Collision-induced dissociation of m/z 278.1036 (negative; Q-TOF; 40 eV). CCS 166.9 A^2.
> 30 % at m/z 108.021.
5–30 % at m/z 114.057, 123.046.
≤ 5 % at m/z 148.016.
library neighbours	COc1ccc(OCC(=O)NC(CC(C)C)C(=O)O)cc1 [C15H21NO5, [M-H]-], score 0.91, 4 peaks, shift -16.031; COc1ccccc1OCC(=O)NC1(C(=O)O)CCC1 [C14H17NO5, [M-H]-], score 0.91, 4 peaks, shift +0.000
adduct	[M-H]-
formula	C14H17NO5
fragments	123.046 C7H7O2-; 114.057 C5H8NO2-; 108.021 C6H4O2-
groups	carboxylic acid; amide; methoxy; benzene ring; pyrrolidine
smiles	COc1ccccc1OCC(=O)N1CCCC1C(=O)O
name	1-[2-(2-methoxyphenoxy)acetyl]pyrrolidine-2-carboxylic acid
